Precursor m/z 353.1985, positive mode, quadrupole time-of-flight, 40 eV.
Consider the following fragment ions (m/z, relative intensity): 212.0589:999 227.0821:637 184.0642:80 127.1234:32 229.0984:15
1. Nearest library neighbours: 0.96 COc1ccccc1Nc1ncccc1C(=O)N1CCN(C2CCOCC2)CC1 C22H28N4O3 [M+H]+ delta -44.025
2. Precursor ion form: [M+H]+
3. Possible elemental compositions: C14H26F2N4O4 (-2.8 ppm), C20H24N4O2 (+3.7 ppm), C15H25ClN8 (+6.1 ppm), C25H24N2 (-7.7 ppm), C14H29FN4O3S (-9.1 ppm); 38 CHNOPSFCl formulas within 10 ppm
4. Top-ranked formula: C20H24N4O2
5. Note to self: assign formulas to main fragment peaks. 227.0821 C13H11N2O2+, 212.0589 C12H8N2O2+, 184.0642 C11H8N2O+, 127.1234 C7H15N2+
6. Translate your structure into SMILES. COc1ccccc1Nc1ncccc1C(=O)N1CCN2CCCC2C1
